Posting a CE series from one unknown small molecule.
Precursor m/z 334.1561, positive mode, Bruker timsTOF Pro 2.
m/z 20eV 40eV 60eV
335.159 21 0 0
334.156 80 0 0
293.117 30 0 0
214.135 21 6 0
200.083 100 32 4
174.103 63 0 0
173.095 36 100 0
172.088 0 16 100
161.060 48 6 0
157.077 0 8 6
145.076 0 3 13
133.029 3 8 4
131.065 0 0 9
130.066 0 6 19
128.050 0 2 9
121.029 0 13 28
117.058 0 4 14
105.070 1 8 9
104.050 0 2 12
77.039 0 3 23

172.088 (C10H10N3+) becomes the base peak at high energy, while 200.083 (C11H10N3O+) holds that role at low energy.
ADDUCT: [M+H]+
FRAGMENTS: 293.117 C17H15N3O2+, 214.135 C13H16N3+, 200.083 C11H10N3O+, 174.103 C10H12N3+, 172.088 C10H10N3+, 161.060 C10H9O2+, 145.076 C9H9N2+, 130.066 C9H8N+
FORMULA: C20H19N3O2
SMILES: C=CCOc1ccccc1C(=O)Nc1nn(-c2ccccc2)cc1C
NAME: N-(4-methyl-1-phenyl-1H-pyrazol-3-yl)-2-(prop-2-en-1-yloxy)benzamide
